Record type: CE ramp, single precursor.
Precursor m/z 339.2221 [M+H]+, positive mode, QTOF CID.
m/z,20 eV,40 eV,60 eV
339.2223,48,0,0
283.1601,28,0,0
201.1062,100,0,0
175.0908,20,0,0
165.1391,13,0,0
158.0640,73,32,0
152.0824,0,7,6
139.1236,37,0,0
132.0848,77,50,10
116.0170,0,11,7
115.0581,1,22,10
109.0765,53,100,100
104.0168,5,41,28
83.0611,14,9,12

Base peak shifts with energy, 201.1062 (C9H17N2OS+) first, then 109.0765 (C6H9N2+) at the top of the ramp.
{"fragments": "283.1601 C13H23N4OS+; 201.1062 C9H17N2OS+; 175.0908 C7H15N2OS+; 165.1391 C10H17N2+; 158.0640 C7H12NOS+; 139.1236 C8H15N2+; 132.0848 C6H14NS+; 116.0170 C4H6NOS+", "formula": "C17H30N4OS", "smiles": "Cc1nn(C(C)(C)C)cc1C(C)NC(=O)N1CCSCCC1C"}
